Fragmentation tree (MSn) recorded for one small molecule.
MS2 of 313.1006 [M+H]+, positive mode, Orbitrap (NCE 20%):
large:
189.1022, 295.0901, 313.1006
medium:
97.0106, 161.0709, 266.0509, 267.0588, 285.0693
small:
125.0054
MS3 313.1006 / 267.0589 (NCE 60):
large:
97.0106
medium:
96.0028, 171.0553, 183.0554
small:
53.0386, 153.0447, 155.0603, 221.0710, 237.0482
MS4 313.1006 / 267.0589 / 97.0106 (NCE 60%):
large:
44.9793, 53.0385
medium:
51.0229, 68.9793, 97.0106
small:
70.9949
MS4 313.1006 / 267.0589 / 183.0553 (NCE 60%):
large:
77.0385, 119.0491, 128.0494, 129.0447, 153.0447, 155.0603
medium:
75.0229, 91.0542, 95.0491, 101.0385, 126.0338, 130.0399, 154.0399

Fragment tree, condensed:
C17H17N2O2S+, minus C2H6O gives C15H11N2OS+, minus C10H6N2O gives C5H5S+
C17H17N2O2S+, minus C2H6O gives C15H11N2OS+, minus C4H4S gives C11H7N2O+
Assigned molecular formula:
C17H16N2O2S
Structure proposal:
c12cccc(NC(=O)Cc3cccs3)c1nc(OCC)cc2
Compound:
N-(2-ethoxyquinolin-8-yl)-2-(thiophen-2-yl)acetamide
